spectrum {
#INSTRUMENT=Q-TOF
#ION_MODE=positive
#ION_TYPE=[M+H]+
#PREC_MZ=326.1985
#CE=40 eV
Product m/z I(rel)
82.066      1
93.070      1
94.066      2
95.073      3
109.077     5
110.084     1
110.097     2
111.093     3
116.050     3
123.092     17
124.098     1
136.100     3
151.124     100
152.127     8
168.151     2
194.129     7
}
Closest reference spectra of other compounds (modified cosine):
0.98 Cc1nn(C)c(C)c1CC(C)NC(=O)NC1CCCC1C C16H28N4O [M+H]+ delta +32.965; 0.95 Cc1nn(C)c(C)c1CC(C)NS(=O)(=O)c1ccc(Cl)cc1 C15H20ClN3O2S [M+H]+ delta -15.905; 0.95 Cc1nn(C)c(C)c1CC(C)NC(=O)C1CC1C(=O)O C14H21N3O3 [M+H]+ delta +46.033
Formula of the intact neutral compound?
C18H23N5O
Main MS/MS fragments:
194.129 C10H16N3O+, 151.124 C9H15N2+, 136.100 C8H12N2+, 123.092 C7H11N2+, 116.050 C8H6N+, 109.077 C6H9N2+
Give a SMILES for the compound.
Cc1nn(C)c(C)c1CC(C)NC(=O)NCc1cccc(C#N)c1
